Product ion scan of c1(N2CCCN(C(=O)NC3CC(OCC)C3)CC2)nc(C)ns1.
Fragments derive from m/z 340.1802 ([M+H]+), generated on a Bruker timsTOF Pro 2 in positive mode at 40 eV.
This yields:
101.018:6[C3H5N2S+] 115.033:16 128.029:12[C4H6N3S+] 141.049:11[C6H9N2S+] 142.044:31[C5H8N3S+] 156.060:70[C6H10N3S+] 157.044:8 171.071:9[C6H11N4S+] 182.075:9[C8H12N3S+] 197.050:52[C7H9N4OS+] 199.102:100[C8H15N4S+] 225.081:56[C9H13N4OS+]
CCS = 174.4
